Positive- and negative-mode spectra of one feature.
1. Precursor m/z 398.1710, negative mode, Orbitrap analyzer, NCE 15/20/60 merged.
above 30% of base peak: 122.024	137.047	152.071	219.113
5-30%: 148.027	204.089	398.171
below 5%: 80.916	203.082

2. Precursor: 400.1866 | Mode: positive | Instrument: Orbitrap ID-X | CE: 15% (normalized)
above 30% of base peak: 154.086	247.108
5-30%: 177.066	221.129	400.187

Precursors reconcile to 399.1783 from 398.1710 as [M-H]-; 399.1793 from 400.1866 as [M+H]+.
Q: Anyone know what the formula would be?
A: C21H25N3O5
Q: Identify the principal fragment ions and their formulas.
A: from the [M+H]+ precursor, 247.108 C13H15N2O3+, 221.129 C12H17N2O2+, 177.066 C9H9N2O2+, 154.086 C8H12NO2+
Q: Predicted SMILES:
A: COc1cccc(NC(=O)Nc2ccc3c(c2)N(C)C(=O)C(C)(C)CO3)c1OC
